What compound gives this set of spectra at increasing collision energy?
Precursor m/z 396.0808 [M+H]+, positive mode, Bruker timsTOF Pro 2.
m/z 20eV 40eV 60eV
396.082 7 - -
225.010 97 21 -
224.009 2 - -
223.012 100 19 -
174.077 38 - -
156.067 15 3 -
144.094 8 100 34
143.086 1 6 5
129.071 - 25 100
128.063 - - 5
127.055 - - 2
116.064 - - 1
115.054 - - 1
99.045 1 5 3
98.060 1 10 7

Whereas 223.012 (C11H12Br+) is the most intense fragment under gentle conditions, 129.071 (C10H9+) prevails under harsh ones.
- Assigned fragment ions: 223.012 C11H12Br+; 174.077 C7H12NO4+; 156.067 C7H10NO3+; 144.094 C11H12+; 129.071 C10H9+
- Provide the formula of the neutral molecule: C18H22BrNO4
- Can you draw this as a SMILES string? O=C(O)C1(C(=O)NC2CCCCc3cc(Br)ccc32)CCOCC1
